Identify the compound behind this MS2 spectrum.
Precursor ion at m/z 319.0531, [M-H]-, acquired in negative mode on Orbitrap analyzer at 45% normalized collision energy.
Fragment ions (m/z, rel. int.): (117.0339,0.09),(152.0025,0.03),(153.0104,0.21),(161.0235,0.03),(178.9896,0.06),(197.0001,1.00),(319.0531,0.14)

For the [M-H]- case the neutral comes to 319.0531 + 1.0073 = 320.0604 Da.
Neutral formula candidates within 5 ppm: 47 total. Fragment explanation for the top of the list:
C12H17ClN2O4S +1.9 ppm, 100%
C7H12ClF3N6O3 -2.4 ppm, 100%
C16H14FO4P -3.1 ppm, 100%
C17H14ClFO3 -3.7 ppm, 100%
C17H14ClFO3 and C16H14FO4P tie on the fragments. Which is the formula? C17H14ClFO3 (-3.7 ppm, RDBE 10).
Key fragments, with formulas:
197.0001 C9H6ClO3-, loss of C8H7F
178.9896 C9H4ClO2-, loss of C8H9FO
161.0235 C9H5O3-, loss of C8H8ClF
153.0104 C8H6ClO-, loss of C9H7FO2
152.0025 C8H5ClO-, loss of C9H8FO2
117.0339 C8H5O-, loss of C9H8ClFO2
Portions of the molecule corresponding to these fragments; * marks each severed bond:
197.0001 *OC(=O)C=Cc1ccc(Cl)c(O)c1
178.9896 *C(=O)C=Cc1ccc(Cl)c(O)c1
161.0235 *OC(=O)C=Cc1ccc(*)c(O)c1
153.0104 *C=Cc1ccc(Cl)c(O)c1
Compound: (E)-4-FLUOROPHENETHYL 3-(4-CHLORO-3-HYDROXYPHENYL)ACRYLATE. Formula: C17H14ClFO3. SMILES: O=C(C=Cc1ccc(Cl)c(O)c1)OCCc1ccc(F)cc1.
